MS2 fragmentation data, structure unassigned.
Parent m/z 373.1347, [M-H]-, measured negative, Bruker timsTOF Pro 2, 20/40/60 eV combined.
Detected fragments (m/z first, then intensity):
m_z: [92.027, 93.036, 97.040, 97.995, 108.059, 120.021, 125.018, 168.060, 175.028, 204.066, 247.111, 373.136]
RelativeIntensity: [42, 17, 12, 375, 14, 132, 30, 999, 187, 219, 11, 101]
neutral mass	374.1413
precursor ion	C18H21N4O3S-
fragments	204.066 C11H10NO3-; 168.060 C7H10N3S-; 97.995 C3H2N2S-
formula	C18H22N4O3S
rdbe	10
groups	amide; aniline nitrogen; benzene ring; piperazine; thiazole
smiles	CCOc1ccc(C(=O)NCC(=O)N2CCN(c3nccs3)CC2)cc1
